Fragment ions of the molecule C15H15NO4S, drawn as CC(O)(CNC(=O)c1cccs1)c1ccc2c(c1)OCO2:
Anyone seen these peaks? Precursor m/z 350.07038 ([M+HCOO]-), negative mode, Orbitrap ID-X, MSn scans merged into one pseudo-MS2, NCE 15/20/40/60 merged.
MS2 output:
abundant (30-100%): [41.99831 / 82.99597 / 182.02802 / 304.06457]
less abundant (5-30%): [44.99771 / 91.01889 / 98.02469 / 220.06131]
